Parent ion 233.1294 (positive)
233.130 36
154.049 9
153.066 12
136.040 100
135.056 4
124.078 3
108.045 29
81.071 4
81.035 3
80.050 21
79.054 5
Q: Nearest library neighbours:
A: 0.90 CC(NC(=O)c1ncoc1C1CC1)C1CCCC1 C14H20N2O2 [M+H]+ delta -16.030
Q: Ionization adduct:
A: [M+H-H2O]+
Q: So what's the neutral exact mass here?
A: 250.1317
Q: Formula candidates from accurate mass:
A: C11H23O4P (-2.8 ppm), C13H18N2O3 (+3.8 ppm), C11H20F2N2S (+4.6 ppm), C10H22N2O3S (-9.7 ppm); 10 CHNOPSFCl formulas within 10 ppm
Q: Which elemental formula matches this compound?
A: C13H18N2O3
Q: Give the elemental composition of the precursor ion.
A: C13H17N2O2+
Q: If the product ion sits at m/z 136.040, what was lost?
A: C6H11N
Q: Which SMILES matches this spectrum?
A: O=C(NC1CCCCC1O)c1ncoc1C1CC1
Q: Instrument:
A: Bruker timsTOF Pro 2
Q: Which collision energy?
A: stepped 20/40/60 eV
